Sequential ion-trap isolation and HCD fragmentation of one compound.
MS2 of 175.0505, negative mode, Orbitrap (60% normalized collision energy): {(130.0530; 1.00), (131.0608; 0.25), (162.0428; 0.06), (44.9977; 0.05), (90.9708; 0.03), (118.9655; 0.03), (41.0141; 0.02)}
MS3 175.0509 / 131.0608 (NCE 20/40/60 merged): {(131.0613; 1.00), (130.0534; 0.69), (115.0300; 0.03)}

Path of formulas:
C9H7N2O2-, minus CO2 gives C8H7N2-
Determine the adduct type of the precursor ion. [M-H]-. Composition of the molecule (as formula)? C9H8N2O2. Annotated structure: O=C(O)Cc1ccc2nc[nH]c2c1.
